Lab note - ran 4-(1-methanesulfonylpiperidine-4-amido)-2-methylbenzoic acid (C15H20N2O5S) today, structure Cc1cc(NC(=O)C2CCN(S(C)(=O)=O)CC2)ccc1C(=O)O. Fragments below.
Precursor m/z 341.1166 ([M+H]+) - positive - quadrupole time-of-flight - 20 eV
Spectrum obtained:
peak_mz 134.0605 | y 100.0 | ion C8H8NO+
peak_mz 162.0588 | y 72.7 | ion C6H12NO2S+
peak_mz 190.0538 | y 19.0 | ion C7H12NO3S+
peak_mz 108.0120 | y 4.3 | ion C2H6NO2S+
peak_mz 323.1060 | y 3.5 | ion C15H19N2O4S+
peak_mz 341.1180 | y 2.5 | ion C15H21N2O5S+
peak_mz 84.0815 | y 2.0 | ion C5H10N+
